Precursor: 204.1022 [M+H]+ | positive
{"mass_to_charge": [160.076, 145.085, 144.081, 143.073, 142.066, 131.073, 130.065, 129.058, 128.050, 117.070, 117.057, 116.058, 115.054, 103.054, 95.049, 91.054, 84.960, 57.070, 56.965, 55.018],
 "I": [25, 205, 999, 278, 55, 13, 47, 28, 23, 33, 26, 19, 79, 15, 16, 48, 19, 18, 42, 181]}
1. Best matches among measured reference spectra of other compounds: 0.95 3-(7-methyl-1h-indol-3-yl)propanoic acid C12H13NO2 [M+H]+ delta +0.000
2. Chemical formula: C12H13NO2
3. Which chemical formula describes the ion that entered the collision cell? C12H14NO2+
4. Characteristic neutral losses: C2H4O2 (acetic acid) to 144.081
5. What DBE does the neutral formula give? 7
6. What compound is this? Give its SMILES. Cc1ccc2c(CCC(=O)O)c[nH]c2c1
7. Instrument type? Orbitrap ID-X
8. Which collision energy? NCE 60
